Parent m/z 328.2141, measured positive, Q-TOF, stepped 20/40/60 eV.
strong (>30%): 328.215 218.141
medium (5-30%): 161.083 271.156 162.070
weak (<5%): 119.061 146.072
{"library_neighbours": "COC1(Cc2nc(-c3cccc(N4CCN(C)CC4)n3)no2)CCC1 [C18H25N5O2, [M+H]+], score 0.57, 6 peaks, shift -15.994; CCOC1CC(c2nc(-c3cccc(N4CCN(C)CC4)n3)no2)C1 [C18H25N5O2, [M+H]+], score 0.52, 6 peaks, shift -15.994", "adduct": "[M+H]+", "candidate_formulas": "C16H30N3O2P (-2.3 ppm), C18H25N5O (+2.8 ppm), C17H30ClN3O (-2.8 ppm), C12H27F2N5O3 (-4.2 ppm); 16 CHNOPSFCl formulas within 10 ppm", "formula": "C18H25N5O", "precursor_ion": "C18H26N5O+", "groups": "tertiary amine; pyridine; piperazine", "smiles": "CN1CCN(c2ccc(-c3noc(CCC4(C)CC4)n3)nc2)CC1"}
